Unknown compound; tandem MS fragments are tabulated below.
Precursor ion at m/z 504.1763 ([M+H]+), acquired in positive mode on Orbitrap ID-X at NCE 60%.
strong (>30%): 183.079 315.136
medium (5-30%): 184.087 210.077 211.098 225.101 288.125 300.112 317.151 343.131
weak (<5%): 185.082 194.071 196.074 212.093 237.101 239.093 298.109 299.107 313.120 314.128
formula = C26H20F3N7O
smiles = Cc1ccc(C(=O)Nc2cccc(C(F)(F)F)c2)cc1Nc1nc(-c2cccnc2)nc2nn(C)cc12
name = NVP-BHG712 isomer
